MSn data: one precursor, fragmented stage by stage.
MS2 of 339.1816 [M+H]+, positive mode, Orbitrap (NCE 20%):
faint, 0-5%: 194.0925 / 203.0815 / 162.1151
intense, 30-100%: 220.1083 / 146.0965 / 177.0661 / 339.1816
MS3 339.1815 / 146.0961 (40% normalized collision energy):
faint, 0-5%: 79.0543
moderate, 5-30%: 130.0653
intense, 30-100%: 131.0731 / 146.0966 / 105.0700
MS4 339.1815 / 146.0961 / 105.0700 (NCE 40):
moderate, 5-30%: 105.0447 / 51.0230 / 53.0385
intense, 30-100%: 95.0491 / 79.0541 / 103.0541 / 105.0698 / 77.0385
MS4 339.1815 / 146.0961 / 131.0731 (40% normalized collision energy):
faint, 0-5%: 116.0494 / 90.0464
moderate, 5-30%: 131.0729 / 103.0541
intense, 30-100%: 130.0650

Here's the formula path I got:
C19H23N4O2+, minus C9H11N3O2 gives C10H12N+, minus C2H3N gives C8H9+
C19H23N4O2+, minus C9H11N3O2 gives C10H12N+, minus CH3 gives C9H9N+
Top-ranked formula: C19H22N4O2
Give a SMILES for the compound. CN1CCN(C(=O)c2ccc(CNC(N)=O)cc2)Cc2ccccc21
